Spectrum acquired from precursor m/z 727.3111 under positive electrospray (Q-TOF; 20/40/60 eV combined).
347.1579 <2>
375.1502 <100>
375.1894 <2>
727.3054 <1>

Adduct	[2M+Na]+
Formula	C18H22F2N2O3
